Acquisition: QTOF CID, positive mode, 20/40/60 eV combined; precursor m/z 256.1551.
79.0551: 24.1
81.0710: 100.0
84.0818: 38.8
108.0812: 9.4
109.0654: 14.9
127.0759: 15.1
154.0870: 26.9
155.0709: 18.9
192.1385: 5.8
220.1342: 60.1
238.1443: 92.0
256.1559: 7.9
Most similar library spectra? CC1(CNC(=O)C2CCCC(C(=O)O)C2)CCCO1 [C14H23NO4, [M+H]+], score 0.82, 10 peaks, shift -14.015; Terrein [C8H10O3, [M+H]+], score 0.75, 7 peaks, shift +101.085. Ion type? [M+H]+. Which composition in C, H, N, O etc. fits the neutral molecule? C13H21NO4. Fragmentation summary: 238.1443 C13H20NO3+, 220.1342 C13H18NO2+, 155.0709 C8H11O3+, 154.0870 C8H12NO2+, 127.0759 C7H11O2+, 84.0818 C5H10N+, 81.0710 C6H9+, 79.0551 C6H7+. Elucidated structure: O=C(O)C1CCCC(C(=O)NCC2(CO)CC2)C1.
